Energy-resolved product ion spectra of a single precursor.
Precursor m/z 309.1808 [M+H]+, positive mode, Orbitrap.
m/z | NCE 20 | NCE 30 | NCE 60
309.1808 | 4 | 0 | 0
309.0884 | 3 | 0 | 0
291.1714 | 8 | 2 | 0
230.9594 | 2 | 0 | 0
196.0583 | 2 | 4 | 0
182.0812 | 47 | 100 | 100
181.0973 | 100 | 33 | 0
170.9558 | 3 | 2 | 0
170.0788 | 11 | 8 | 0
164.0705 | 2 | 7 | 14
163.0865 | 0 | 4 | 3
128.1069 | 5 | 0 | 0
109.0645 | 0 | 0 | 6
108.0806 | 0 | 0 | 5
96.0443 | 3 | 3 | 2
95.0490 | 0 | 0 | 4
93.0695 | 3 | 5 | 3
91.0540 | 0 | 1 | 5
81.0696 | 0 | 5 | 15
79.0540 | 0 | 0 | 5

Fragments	181.0973 C9H13N2O2+; 164.0705 C9H10NO2+; 81.0696 C6H9+
Formula	C16H24N2O4
Smiles	CCc1[nH]c(=O)c(C(=O)NC2(CCO)CCOCC2)cc1C
